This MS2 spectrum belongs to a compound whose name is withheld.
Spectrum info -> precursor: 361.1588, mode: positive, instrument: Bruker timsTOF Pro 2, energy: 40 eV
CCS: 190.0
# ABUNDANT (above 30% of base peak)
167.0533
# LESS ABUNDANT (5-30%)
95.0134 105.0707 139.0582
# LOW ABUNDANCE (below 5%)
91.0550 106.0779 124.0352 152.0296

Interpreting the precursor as [M+H]+ gives M = 361.1588 - 1.0073, i.e. 360.1515 Da.
86 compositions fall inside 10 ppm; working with C19H24N2O3S (+2.1 ppm; RDBE 9).
Peak-by-peak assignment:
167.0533 C9H11OS+, loss of C10H14N2O2
152.0296 C8H8OS+, loss of C11H17N2O2
139.0582 C8H11S+, loss of C11H14N2O3
95.0134 C5H3O2+, loss of C14H22N2OS
Here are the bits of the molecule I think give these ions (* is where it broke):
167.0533 *C(=O)c1ccc(C(C)(C)C)s1
139.0582 *c1ccc(C(C)(C)C)s1
95.0134 *C(=O)c1ccoc1
Hence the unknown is CC(C)(C)c1ccc(C(=O)NC2CCN(C(=O)c3ccoc3)CC2)s1, corresponding to C19H24N2O3S.
